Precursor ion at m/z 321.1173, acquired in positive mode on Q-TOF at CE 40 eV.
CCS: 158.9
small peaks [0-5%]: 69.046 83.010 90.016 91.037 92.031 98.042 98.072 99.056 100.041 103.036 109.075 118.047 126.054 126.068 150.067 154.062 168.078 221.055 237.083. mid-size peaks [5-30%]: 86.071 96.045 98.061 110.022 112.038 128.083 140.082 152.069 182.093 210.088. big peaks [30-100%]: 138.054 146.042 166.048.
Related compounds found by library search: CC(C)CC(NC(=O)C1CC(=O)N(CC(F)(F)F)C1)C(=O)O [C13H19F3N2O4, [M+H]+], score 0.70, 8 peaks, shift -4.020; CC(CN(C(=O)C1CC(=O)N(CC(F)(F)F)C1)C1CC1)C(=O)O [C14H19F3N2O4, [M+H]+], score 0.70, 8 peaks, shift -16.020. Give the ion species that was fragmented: [M+H]+. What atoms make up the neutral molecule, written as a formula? C12H15F3N4O3. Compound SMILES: Cc1nc(CN(C)C(=O)C2CC(=O)N(CC(F)(F)F)C2)no1.
